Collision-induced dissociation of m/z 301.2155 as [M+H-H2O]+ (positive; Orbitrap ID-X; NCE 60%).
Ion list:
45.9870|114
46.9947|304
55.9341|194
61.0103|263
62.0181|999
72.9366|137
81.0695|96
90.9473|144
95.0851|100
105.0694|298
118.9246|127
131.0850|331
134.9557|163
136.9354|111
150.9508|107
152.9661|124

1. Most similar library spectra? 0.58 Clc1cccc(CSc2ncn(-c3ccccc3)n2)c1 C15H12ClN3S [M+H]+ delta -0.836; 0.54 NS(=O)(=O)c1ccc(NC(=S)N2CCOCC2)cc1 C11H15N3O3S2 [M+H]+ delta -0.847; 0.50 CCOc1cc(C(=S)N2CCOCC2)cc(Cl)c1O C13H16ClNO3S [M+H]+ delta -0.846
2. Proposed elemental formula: C20H30O3
3. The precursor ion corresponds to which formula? C20H29O2+
4. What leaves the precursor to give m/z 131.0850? C10H18O2
5. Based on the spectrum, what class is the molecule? Lipids and lipid-like molecules / Prenol lipids
6. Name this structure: Tripterifordin
7. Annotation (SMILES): CC12CCCC3(COC1=O)C1CCC4CC1(CCC23)CC4(C)O
8. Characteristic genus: Tripterygium
